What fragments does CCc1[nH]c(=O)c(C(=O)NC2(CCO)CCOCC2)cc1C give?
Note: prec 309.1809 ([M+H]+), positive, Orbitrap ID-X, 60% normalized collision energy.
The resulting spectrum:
- Intense: 182.0812
- Moderate: 81.0696 [C6H9+] / 164.0705 [C9H10NO2+] / 109.0645 [C7H9O+] / 91.0540 [C7H7+] / 79.0540 [C6H7+]
- Faint: 108.0805 [C7H10N+] / 95.0490 [C6H7O+] / 154.0860 [C8H12NO2+] / 93.0697 [C7H9+] / 43.0177 [C2H3O+]
